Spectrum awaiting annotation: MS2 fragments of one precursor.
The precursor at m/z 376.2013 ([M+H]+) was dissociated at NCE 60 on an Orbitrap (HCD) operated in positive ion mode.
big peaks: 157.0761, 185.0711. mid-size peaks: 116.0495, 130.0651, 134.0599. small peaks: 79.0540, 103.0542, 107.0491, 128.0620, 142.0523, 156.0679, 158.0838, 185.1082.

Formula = C23H25N3O2
Smiles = Cc1ccn(-c2ccc(C(=O)N3CCC(COc4ccccc4)CC3)cc2)n1
Name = 1-[4-(3-methyl-1H-pyrazol-1-yl)benzoyl]-4-(phenoxymethyl)piperidine
